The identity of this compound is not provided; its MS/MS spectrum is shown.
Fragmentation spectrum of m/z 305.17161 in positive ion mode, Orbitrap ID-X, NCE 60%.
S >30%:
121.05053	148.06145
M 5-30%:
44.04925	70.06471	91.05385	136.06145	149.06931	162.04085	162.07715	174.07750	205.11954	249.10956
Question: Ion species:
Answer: [M+H]+
Question: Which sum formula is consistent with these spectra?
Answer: C14H20N6O2
Question: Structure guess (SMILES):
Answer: CN(C(=O)OC(C)(C)C)C1CN(c2ccc3nncn3n2)C1
